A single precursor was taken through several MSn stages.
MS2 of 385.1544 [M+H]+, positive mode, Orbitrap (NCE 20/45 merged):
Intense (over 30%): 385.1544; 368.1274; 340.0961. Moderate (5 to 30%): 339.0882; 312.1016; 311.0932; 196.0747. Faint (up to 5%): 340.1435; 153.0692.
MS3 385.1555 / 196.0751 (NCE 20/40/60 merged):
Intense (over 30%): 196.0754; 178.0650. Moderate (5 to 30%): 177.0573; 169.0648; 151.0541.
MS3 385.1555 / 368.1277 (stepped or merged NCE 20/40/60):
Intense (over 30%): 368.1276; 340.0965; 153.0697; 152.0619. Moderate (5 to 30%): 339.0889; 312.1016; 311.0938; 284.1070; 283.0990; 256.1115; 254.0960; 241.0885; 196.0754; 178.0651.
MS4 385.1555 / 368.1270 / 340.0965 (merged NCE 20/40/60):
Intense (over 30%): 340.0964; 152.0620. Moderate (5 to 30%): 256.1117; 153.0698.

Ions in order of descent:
C24H21N2O3+, minus H3N gives C24H18NO3+, minus C2H4 gives C22H14NO3+
What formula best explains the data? C24H20N2O3
Can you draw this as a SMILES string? CCOc1cccc2cc(C(N)=O)c(=Nc3ccc(-c4ccccc4)cc3)oc12
